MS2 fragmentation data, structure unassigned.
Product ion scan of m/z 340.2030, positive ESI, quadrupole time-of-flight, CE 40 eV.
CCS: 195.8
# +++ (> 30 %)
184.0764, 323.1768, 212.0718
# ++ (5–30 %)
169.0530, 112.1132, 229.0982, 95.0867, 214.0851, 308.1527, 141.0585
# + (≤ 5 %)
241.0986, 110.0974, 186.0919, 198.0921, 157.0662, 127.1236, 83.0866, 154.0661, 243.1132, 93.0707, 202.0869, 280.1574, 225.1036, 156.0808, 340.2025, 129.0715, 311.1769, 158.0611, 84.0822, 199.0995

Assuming [M+H]+, what neutral mass results? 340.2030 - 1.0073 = 339.1957 Da.
Formula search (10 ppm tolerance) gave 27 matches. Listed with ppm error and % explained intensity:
C11H27FN7O2P +2.8 ppm, 90%
C20H25N3O2 +3.1 ppm, 97%
C10H23F2N9O2 +4.3 ppm, 90%
C15H26ClN7 +5.6 ppm, 95%
Tie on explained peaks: C20H25N3O2 vs C15H26ClN7. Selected C20H25N3O2 at +3.1 ppm, RDBE 10.
Fragment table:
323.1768 C20H23N2O2+, loss of ammonia (H3N)
308.1527 C19H20N2O2+, loss of CH6N
229.0982 C13H13N2O2+, loss of C7H13N
214.0851 C13H12NO2+, loss of C7H14N2
212.0718 C13H10NO2+, loss of C7H16N2
184.0764 C12H10NO+, loss of C8H16N2O
169.0530 C11H7NO+, loss of C9H19N2O
112.1132 C7H14N+, loss of C13H12N2O2
95.0867 C7H11+, loss of C13H15N3O2
Fragment-to-structure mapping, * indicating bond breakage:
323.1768 *CC1C(C)CCCN1C(=O)c1cncc(-c2ccc(OC)cc2)c1
308.1527 *C1C(C)CCCN1C(=O)c1cncc(-c2ccc(OC)cc2)c1
229.0982 *N(*)C(=O)c1cncc(-c2ccc(OC)cc2)c1
214.0851 *C(=O)c1cncc(-c2ccc(OC)cc2)c1
Conclusion: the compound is COc1ccc(-c2cncc(C(=O)N3CCCC(C)C3CN)c2)cc1, formula C20H25N3O2.
